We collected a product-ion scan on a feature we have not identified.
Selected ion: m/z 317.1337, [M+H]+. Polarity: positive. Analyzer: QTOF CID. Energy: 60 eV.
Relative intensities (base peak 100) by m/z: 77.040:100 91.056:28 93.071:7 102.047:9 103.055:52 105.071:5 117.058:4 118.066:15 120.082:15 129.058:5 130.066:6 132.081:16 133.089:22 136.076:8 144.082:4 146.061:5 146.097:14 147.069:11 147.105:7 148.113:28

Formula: C14H21FN2O3S
Smiles: CC(NC(=O)C(C)(C)F)c1ccc(S(=O)(=O)N(C)C)cc1
Name: N-{1-[4-(dimethylsulfamoyl)phenyl]ethyl}-2-fluoro-2-methylpropanamide
